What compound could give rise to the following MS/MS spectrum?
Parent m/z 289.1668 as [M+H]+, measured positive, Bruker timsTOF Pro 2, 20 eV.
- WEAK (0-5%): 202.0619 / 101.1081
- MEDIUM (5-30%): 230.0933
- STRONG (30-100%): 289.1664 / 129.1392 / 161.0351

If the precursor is [M+H]+, then M = 289.1668 - 1.0073 = 288.1595 Da.
How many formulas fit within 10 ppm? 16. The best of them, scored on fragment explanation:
C7H22ClFN8O +2.1 ppm, 100%
C15H20N4O2 +3.1 ppm, 100%
C12H24ClF3N2 +5.2 ppm, 66%
Coverage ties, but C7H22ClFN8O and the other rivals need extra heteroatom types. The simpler C15H20N4O2 is right (+3.1 ppm; RDBE 8).
Formulas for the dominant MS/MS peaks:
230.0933 C12H12N3O2+, loss of C3H9N
202.0619 C10H8N3O2+, loss of C5H13N
161.0351 C8H5N2O2+, loss of C7H16N2
129.1392 C7H17N2+, loss of C8H4N2O2
Assign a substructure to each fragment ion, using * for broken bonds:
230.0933 *C(*)N(CCC)C(=O)c1cccc2[nH]c(=O)[nH]c12
202.0619 *CCN(*)C(=O)c1cccc2[nH]c(=O)[nH]c12
161.0351 *C(=O)c1cccc2[nH]c(=O)[nH]c12
129.1392 *N(CCC)C1CCNC1
The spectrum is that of 2-oxo-N-propyl-N-(pyrrolidin-3-yl)-2,3-dihydro-1H-1,3-benzodiazole-4-carboxamide, C15H20N4O2, SMILES CCCN(C(=O)c1cccc2[nH]c(=O)[nH]c12)C1CCNC1.
